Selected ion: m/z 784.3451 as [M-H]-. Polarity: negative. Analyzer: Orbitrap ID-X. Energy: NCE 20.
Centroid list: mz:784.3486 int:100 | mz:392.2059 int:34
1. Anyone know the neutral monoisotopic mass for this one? 785.3524
2. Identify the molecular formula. C43H51N3O11
3. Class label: Macrolactams
4. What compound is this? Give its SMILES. COC1C=COC2(C)Oc3c(C)c(O)c4c(O)c(c5c(nc6cc(C)ccn65)c4c3C2=O)NC(=O)C(C)=CC=CC(C)C(O)C(C)C(O)C(C)C(OC(C)=O)C1C
5. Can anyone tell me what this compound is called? Rifaximin
